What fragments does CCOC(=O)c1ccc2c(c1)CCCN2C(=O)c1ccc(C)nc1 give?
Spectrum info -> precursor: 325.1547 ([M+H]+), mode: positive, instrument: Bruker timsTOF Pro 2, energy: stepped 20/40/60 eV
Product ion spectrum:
intense: 325.156
moderate: 297.125, 279.114, 251.119, 122.061, 120.045, 94.066, 92.050
faint: 269.093, 160.077
CCS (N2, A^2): 184.7
